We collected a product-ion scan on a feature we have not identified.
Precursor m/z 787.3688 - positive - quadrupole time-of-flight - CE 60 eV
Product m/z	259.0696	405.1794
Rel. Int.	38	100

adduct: [2M+Na]+
neutral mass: 382.1893
precursor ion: C44H52N4NaO8+
fragments: 405.1794 C22H26N2NaO4+, 259.0696 C11H12N2NaO4+
formula: C22H26N2O4
name: 2-[1-(2,3-dihydro-1,4-benzodioxin-6-yl)-N-[1-(4-propylphenyl)ethyl]formamido]acetamide
smiles: CCCc1ccc(C(C)N(CC(N)=O)C(=O)c2ccc3c(c2)OCCO3)cc1
